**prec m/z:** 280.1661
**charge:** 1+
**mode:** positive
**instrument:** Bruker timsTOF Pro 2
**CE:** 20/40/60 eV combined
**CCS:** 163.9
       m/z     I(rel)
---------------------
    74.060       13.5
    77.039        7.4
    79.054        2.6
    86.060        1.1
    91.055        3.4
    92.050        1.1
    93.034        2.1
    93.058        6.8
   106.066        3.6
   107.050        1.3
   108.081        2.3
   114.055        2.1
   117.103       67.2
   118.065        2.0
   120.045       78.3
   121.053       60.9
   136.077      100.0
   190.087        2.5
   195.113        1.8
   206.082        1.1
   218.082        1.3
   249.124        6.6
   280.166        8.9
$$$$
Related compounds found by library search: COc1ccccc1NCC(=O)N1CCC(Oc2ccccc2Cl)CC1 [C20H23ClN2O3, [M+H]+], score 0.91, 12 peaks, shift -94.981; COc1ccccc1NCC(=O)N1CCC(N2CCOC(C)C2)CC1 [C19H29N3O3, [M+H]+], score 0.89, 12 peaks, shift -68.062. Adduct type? [M+H]+. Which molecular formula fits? C14H21N3O3. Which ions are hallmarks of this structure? 77.039 = phenyl. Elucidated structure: CNC(=O)CCN(C)C(=O)CNc1ccccc1OC.
